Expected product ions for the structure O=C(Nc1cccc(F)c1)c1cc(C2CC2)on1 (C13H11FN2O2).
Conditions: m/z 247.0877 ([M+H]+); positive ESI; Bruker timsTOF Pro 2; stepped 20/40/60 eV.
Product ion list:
- dominant, >30%: 136.0397 [C7H6NO2+]
- intermediate, 5-30%: 69.0337 / 83.0297 / 95.0294 [C6H4F+] / 110.0405 [C6H5FN+] / 138.0353 [C7H5FNO+] / 229.0774 [C13H10FN2O+] / 247.0884 [C13H12FN2O2+]
Collision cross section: 154.8
